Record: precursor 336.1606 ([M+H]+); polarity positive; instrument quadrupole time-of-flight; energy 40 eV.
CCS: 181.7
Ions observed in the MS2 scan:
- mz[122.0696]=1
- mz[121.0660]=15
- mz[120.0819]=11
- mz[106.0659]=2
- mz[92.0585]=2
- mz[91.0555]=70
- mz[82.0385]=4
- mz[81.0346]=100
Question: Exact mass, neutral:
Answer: 335.1521
Question: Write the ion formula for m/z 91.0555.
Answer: C7H7+
Question: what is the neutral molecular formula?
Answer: C21H21NO3
Question: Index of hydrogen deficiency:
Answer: 12
Question: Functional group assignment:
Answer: amide; methoxy; benzene ring; furan
Question: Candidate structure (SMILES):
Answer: COc1cccc(CC(=O)N(Cc2ccccc2)Cc2ccco2)c1
